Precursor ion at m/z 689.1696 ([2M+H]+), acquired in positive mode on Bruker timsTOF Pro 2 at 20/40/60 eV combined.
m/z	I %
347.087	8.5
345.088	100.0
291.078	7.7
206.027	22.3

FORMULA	C15H15F3N2O2S
FRAGMENTS	345.088 C15H16F3N2O2S+; 206.027 C10H8NO2S+
RDBE	8
SMILES	C=CCN(CC(F)(F)F)C(=O)c1ccc2c(c1)NC(=O)CCS2
